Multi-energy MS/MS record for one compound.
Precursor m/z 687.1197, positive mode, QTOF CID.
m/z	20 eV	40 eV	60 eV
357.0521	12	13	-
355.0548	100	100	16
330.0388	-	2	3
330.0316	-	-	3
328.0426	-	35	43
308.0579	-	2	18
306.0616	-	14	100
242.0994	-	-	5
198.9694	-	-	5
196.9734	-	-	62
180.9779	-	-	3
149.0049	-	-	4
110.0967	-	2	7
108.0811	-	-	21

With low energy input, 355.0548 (C16H16N2NaO2S2+) is the prominent product ion; with high energy input, 306.0616 (C15H16NO2S2+) is.
adduct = [2M+Na]+
formula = C16H16N2O2S2
smiles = N#CC1(N(C2CC2)S(=O)(=O)c2csc3ccccc23)CCC1
